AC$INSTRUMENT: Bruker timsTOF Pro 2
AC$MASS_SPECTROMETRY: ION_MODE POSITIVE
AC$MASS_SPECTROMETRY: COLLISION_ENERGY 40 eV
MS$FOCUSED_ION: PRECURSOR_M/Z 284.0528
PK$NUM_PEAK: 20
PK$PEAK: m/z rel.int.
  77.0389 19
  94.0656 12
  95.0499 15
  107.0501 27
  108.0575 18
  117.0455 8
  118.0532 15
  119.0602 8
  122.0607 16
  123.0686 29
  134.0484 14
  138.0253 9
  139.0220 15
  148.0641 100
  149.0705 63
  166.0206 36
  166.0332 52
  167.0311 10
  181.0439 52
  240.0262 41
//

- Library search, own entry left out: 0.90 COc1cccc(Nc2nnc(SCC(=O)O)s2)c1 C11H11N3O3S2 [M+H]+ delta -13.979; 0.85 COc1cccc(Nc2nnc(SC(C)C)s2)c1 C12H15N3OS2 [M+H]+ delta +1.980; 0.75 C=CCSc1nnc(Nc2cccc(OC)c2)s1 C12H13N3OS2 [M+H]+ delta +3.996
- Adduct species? [M+H]+
- Give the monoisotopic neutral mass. 283.0449
- Formula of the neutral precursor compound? C11H13N3O2S2
- Deduce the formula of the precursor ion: C11H14N3O2S2+
- Annotation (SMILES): COc1cccc(Nc2nnc(SCCO)s2)c1
